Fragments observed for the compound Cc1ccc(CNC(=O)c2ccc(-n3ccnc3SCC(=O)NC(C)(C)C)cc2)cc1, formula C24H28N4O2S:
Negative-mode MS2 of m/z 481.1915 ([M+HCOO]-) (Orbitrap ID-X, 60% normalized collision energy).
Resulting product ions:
m/z = 97.9934 y = 999; m/z = 44.9976 y = 967; m/z = 175.0319 y = 752; m/z = 322.0999 y = 562; m/z = 173.0164 y = 484; m/z = 57.9749 y = 300; m/z = 58.0291 y = 180; m/z = 256.0785 y = 174; m/z = 143.0601 y = 123
